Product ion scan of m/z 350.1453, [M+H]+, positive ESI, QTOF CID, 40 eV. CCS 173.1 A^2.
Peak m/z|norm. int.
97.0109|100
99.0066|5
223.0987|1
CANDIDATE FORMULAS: C15H19N5O5 (-1.7 ppm), C16H20FN5OS (+2.2 ppm), C10H23Cl2F2N7 (+5.8 ppm), C15H24FNO5S (+6.0 ppm), C10H25ClFN5O3S (+8.5 ppm); 63 CHNOPSFCl formulas within 10 ppm
FORMULA: C16H20FN5OS
FRAGMENTS: 97.0109 C5H5S+
SMILES: CN(CC1CC(F)CN1Cc1cccs1)C(=O)c1nccnc1N
